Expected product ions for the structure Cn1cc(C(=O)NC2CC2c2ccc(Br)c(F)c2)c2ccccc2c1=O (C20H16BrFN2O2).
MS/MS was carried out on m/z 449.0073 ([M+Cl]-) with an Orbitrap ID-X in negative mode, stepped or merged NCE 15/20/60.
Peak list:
intense (over 30%): 78.9183 [Br-] 213.0652 413.0300 [C20H15BrFN2O2-] 449.0080
